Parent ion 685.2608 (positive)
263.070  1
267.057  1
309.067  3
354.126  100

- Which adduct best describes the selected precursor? [2M+Na]+
- Which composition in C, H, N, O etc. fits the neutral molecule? C17H21N3O2S
- Enter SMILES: CN(C)C(=O)CCNC(=O)c1csc(CCc2ccccc2)n1
- Instrument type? Bruker timsTOF Pro 2
- Energy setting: 60 eV
- Collision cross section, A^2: 265.4
